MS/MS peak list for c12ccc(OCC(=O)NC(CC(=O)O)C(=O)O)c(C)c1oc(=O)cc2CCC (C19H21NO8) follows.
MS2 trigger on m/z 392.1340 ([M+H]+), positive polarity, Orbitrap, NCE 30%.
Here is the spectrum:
- 100.0388 : 0.07
- 128.0337 : 0.12
- 146.0443 : 0.09
- 219.1009 : 0.43
- 231.1009 : 0.61
- 289.1064 : 0.05
- 302.1381 : 1.00
- 392.1334 : 0.05
